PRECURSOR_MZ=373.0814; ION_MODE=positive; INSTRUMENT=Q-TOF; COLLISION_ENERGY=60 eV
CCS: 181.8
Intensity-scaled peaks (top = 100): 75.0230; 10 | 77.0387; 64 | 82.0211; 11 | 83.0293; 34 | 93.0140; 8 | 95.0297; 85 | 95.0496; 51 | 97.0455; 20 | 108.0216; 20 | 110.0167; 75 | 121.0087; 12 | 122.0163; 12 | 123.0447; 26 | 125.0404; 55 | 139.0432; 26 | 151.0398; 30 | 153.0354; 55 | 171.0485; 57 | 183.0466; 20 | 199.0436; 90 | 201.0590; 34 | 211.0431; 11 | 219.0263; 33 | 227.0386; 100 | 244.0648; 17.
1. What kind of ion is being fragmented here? [M+H]+
2. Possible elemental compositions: C18H16ClF3O3 (+0.3 ppm), C16H12F4N2O4 (+2.2 ppm), C10H21F4N2O2PS2 (+6.2 ppm), C11H21ClF3O6P (+6.7 ppm), C23H14FO2P (+6.9 ppm); 170 CHNOPSFCl formulas within 10 ppm
3. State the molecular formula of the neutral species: C16H12F4N2O4
4. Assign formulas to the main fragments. 244.0648 C13H9FN2O2+, 219.0263 C9H6F3O3+, 199.0436 C9H7F2NO2+, 139.0432 C7H6FNO+, 122.0163 C7H3FO+, 95.0496 C6H7O+, 95.0297 C6H4F+, 77.0387 C6H5+
5. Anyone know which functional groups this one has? amide; methoxy; benzene ring; trifluoromethyl; aryl fluoride
6. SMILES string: COc1ccc(OC(F)(F)F)c(C(=O)Nc2ccc(F)c(C(N)=O)c2)c1
